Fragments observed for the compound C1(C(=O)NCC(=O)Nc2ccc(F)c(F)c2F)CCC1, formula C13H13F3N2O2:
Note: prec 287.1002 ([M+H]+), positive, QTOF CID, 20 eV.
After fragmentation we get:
Ion m/z	abundance
83.0495	0.413
84.0815	0.094
112.0761	0.791
140.0713	1.000
205.0606	0.088
CCS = 226.8
